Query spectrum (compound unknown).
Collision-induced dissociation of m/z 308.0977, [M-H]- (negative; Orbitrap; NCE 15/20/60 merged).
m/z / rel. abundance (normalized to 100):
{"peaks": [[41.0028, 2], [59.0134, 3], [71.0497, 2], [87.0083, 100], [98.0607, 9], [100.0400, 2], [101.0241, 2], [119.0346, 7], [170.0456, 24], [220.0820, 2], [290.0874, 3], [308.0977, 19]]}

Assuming [M-H]-, subtracting the adduct gives 308.0977 + 1.0073 = 309.1050 Da for the neutral.
Searched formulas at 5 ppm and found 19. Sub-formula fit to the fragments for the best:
C12H20FNO5S +1.1 ppm, 97%
C11H19NO9 -3.3 ppm, 100%
C15H19NO4S +4.8 ppm, 97%
A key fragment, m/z 290.0874, matches C11H16NO8- derived from C11H19NO9 and has no counterpart in C15H19NO4S.
Looks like C11H19NO9 is the answer: fragments fit, -3.3 ppm, RDBE 3.
Main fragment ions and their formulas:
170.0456 C7H8NO4-, loss of C4H10O5
119.0346 C4H7O4-, loss of C7H11NO5
98.0607 C5H8NO-, loss of C6H10O8
87.0083 C3H3O3-, loss of C8H15NO6
59.0134 C2H3O2-, loss of C9H15NO7; acetate or sugar cross-ring ion
We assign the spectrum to N-acetylneuraminic acid, formula C11H19NO9, SMILES CC(=O)NC1C(O)CC(O)(C(=O)O)OC1C(O)C(O)CO.
To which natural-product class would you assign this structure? Carbohydrates / Aminosugars and aminoglycosides
Common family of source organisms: Hominidae
